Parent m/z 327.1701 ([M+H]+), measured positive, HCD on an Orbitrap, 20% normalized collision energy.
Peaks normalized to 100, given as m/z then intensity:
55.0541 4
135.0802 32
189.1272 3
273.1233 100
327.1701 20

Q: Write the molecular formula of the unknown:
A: C19H22N2O3
Q: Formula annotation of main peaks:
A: 273.1233 C15H17N2O3+; 135.0802 C9H11O+; 55.0541 C4H7+
Q: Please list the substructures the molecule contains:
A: amide; methoxy; benzene ring; pyridine
Q: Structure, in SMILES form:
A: COc1ccccc1CCNC(=O)c1ccnc(OCC2CC2)c1
